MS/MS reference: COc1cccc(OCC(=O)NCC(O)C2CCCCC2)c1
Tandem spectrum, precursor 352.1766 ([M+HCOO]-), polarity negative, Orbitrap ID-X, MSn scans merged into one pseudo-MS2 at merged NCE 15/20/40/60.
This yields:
44.9978 100
75.0086 31
123.0451 20 C7H7O2-
108.0217 17 C6H4O2-
306.1711 10 C17H24NO4-
